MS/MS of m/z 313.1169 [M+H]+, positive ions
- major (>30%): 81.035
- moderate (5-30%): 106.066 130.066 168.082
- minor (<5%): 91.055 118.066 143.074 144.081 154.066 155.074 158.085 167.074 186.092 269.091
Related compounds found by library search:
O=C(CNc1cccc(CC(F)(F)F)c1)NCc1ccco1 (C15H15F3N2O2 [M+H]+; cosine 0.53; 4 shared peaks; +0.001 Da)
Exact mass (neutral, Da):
312.1086
What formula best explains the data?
C15H15F3N2O2
What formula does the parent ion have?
C15H16F3N2O2+
Which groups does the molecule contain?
amide, aniline nitrogen, benzene ring, furan, trifluoromethyl
Molecular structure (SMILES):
O=C(CN(Cc1ccco1)c1ccccc1)NCC(F)(F)F
Instrument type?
Bruker timsTOF Pro 2
Energy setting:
40 eV
CCS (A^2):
165.8
